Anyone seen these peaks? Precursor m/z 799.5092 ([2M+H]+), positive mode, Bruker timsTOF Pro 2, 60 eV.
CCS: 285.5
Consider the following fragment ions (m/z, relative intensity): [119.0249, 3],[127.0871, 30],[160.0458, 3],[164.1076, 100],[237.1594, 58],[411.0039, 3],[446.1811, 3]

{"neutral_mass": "399.2522", "formula": "C23H33N3O3", "fragments": "237.1594 C13H21N2O2+; 164.1076 C10H14NO+; 127.0871 C6H11N2O+", "rdbe": "9", "smiles": "CC1=C(c2ccco2)CN(C(=O)NC2CCN(C(=O)C3CCCCC3)CC2)CC1"}
